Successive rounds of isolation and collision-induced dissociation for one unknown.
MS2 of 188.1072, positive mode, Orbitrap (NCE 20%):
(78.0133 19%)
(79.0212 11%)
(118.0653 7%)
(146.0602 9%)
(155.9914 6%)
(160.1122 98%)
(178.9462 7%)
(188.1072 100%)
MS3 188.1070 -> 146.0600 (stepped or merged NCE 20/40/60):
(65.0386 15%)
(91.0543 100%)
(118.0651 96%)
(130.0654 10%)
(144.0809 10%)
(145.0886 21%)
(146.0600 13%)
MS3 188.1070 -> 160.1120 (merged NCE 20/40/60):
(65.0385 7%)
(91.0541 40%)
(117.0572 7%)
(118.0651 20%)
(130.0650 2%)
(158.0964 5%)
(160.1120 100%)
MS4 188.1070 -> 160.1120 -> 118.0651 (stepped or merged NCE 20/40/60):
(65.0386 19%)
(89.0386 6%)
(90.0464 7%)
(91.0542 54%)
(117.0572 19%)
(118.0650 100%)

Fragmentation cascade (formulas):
C12H14NO+ -(C3H6)-> C9H8NO+
C12H14NO+ -(CO)-> C11H14N+ -(C3H6)-> C8H8N+
{"adduct": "[M+H-H2O]+", "formula": "C12H15NO2", "smiles": "C1CCCN1c1ccccc1CC(=O)O"}
